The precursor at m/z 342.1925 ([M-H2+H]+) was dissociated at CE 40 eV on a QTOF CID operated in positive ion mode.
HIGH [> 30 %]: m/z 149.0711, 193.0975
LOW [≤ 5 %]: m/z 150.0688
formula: C18H25N5O2
smiles: CCn1cnc2c1CCN(C(=O)c1nn(C)c3c1CC(C)OC3C)C2
